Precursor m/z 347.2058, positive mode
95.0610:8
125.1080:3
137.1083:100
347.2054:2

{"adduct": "[M+H]+", "neutral_mass": "346.1980", "candidate_formulas": "C16H25F3N4O (+1.4 ppm), C14H30N6S2 (+3.4 ppm), C13H29F3N4OS (-8.4 ppm); 31 CHNOPSFCl formulas within 10 ppm", "formula": "C16H25F3N4O", "fragments": "125.1080 C7H13N2+", "smiles": "CC(C)n1cc(CNC2CCC(C(F)(F)F)N(C(C)=O)C2)c(C)n1", "instrument": "Bruker timsTOF Pro 2", "collision_energy": "20 eV", "ccs": "176.3"}
